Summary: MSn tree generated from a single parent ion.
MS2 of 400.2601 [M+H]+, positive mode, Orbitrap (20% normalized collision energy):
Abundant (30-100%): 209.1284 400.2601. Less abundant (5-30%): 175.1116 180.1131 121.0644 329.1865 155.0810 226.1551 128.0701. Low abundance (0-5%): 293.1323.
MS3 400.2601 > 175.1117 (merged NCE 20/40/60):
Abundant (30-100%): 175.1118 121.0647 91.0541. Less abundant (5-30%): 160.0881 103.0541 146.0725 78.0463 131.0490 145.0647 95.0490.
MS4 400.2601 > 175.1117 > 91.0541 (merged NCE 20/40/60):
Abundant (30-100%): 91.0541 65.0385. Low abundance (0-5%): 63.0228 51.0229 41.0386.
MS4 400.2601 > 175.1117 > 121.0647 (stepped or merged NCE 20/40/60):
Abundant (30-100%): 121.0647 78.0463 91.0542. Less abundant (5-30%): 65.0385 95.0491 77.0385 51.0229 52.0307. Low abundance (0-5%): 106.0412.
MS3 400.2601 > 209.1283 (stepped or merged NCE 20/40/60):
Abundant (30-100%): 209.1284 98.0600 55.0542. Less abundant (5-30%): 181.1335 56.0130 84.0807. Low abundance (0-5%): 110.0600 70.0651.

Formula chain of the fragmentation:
C23H34N3O3+ -(C11H19N3O2)-> C12H15O+ -(C5H8O)-> C7H7+
C23H34N3O3+ -(C11H19N3O2)-> C12H15O+ -(C4H6)-> C8H9O+
C23H34N3O3+ -(C12H17NO)-> C11H17N2O2+
{"formula": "C23H33N3O3", "smiles": "COc1cccc(CC(NC(=O)C2CCCN(C(=O)N3CCCC3)C2)C2CC2)c1"}
